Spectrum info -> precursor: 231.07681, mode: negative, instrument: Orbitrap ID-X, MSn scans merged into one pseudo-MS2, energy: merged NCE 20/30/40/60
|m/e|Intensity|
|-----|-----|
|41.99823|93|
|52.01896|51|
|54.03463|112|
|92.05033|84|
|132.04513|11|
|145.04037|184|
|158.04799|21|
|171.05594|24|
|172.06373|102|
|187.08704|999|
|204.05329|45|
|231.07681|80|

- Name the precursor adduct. [M-H]-
- Mass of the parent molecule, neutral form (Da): 232.0848
- what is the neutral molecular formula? C12H12N2O3
- Molecular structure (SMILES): Cn1c(CCC(=O)O)nc(=O)c2ccccc21
